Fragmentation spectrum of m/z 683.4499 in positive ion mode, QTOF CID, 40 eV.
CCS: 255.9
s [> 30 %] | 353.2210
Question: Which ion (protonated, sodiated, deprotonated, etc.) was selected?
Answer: [2M+Na]+
Question: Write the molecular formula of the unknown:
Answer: C20H30N2O2
Question: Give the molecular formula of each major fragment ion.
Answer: 353.2210 C20H30N2NaO2+
